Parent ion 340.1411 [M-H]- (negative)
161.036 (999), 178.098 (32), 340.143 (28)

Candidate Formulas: C17H19N5O3 (-1.2 ppm), C14H20FN5O4 (-4.6 ppm), C7H20ClF4N9 (+5.1 ppm), C15H24N3O4P (-6.1 ppm), C13H27NO7S (-7.2 ppm); 44 CHNOPSFCl formulas within 10 ppm
Formula: C17H19N5O3
Fragments: 178.098 C9H12N3O-; 161.036 C8H5N2O2-
Smiles: C(C)Cc1cc(NC(=O)CCn2c(=O)[nH]c(=O)c3ccccc32)n[nH]1
Instrument: Bruker timsTOF Pro 2
Collision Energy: 20/40/60 eV combined
Ccs: 245.9
